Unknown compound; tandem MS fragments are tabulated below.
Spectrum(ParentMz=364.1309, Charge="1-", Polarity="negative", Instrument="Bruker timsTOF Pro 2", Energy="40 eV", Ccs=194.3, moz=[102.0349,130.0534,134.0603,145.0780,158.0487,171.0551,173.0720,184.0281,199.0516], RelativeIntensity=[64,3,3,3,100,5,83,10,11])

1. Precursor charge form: [M-H]-
2. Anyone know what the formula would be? C20H19N3O4
3. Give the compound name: N-(3,4-dihydro-2H-1,5-benzodioxepin-7-yl)-2-(3-methyl-4-oxo-3,4-dihydrophthalazin-1-yl)acetamide
4. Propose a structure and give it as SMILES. Cn1nc(CC(=O)Nc2ccc3c(c2)OCCCO3)c2ccccc2c1=O
